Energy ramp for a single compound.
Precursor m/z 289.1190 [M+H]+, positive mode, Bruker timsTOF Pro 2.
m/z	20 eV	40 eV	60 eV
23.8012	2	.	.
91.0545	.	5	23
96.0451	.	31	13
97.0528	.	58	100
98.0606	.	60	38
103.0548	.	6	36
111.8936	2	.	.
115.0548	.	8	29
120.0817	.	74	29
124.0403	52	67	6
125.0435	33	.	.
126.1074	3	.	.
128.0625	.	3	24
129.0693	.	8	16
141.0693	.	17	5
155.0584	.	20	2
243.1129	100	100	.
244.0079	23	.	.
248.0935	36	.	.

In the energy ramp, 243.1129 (C14H15N2O2+) starts as the base peak and 97.0528 (C5H7NO+) ends as it.
1. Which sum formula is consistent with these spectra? C15H16N2O4
2. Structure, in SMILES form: Cc1nc(C)c(C(=O)NC(Cc2ccccc2)C(=O)O)o1
